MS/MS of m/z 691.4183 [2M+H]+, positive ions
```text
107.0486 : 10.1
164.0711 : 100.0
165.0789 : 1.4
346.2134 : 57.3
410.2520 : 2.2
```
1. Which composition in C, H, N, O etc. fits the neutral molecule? C19H27N3O3
2. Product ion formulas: 346.2134 C19H28N3O3+, 164.0711 C9H10NO2+, 107.0486 C7H7O+
3. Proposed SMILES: CC1CN(C(=O)C2CC2)CCC1NCc1ccc(OCC(N)=O)cc1
4. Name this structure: 2-(4-{[(1-cyclopropanecarbonyl-3-methylpiperidin-4-yl)amino]methyl}phenoxy)acetamide
5. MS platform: Bruker timsTOF Pro 2
6. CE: 20/40/60 eV combined
7. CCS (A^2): 254.7
